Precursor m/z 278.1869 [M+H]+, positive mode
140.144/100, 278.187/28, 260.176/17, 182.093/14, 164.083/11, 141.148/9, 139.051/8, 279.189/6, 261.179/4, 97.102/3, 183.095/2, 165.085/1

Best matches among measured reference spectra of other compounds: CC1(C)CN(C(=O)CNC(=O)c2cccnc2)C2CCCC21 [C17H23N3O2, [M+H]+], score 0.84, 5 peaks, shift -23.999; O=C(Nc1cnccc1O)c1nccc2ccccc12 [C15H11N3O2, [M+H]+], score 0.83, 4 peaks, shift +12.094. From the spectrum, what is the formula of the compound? C15H23N3O2. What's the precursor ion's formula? C15H24N3O2+. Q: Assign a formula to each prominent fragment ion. 260.176 C15H22N3O+; 182.093 C8H12N3O2+; 164.083 C8H10N3O+; 140.144 C9H18N+. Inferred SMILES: Cc1ccc(C(=O)N(CCO)CC2CCCCC2)nn1. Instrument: Bruker timsTOF Pro 2. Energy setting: 20 eV. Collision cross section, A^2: 169.9.
